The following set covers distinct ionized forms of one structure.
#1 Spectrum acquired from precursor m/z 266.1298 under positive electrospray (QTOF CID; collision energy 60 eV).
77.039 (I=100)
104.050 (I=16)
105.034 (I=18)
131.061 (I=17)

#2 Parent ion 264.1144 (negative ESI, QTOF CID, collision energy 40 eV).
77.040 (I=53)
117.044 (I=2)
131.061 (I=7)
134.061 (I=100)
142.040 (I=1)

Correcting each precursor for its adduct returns 265.1225 from 266.1298 as [M+H]+; 265.1217 from 264.1144 as [M-H]-.
- Provide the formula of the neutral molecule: C16H15N3O
- Fragmentation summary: from the [M+H]+ precursor, 131.061 C8H7N2+, 105.034 C7H5O+, 104.050 C7H6N+, 77.039 C6H5+
- Give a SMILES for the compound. c12ccccc1nc(CN(C)C(=O)c1ccccc1)[nH]2
- Identify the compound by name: N-[(1H-1,3-benzodiazol-2-yl)methyl]-N-methylbenzamide
